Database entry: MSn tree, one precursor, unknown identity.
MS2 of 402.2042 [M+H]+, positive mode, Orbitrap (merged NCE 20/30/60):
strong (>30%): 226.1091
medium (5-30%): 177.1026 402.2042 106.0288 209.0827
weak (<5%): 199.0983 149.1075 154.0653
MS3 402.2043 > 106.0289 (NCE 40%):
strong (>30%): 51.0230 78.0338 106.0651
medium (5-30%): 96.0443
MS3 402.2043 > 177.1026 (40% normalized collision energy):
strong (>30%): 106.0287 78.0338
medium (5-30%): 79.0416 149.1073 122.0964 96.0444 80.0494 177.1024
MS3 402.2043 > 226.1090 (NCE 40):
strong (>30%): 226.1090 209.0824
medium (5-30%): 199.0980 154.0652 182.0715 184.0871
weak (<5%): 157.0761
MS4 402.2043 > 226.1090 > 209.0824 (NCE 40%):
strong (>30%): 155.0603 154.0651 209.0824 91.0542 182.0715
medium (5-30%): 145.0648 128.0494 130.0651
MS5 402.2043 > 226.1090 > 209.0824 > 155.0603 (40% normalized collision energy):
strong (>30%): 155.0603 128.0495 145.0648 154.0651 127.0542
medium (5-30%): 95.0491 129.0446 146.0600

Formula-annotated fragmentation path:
C22H24N7O+ -(C16H20N6)-> C6H4NO+
C22H24N7O+ -(C12H11N5)-> C10H13N2O+
C22H24N7O+ -(C10H12N2O)-> C12H12N5+ -(H3N)-> C12H9N4+ -(C2H2N2)-> C10H7N2+
{"formula": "C22H23N7O", "smiles": "Cc1ccc(-c2nn(C(C)(C)CNC(=O)c3ccncc3)c3ncnc(N)c23)cc1"}
